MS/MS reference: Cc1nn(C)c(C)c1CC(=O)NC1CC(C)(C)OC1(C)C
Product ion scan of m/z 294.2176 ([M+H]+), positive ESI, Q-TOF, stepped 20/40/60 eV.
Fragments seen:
BIG PEAKS (over 30%) | 123.0921 [C7H11N2+]; 294.2184 [C16H28N3O2+]
MID-SIZE PEAKS (5 to 30%) | 82.0653 [C5H8N+]; 151.0871 [C8H11N2O+]
SMALL PEAKS (up to 5%) | 109.1015 [C8H13+]; 126.1281 [C8H16N+]; 168.1133 [C8H14N3O+]
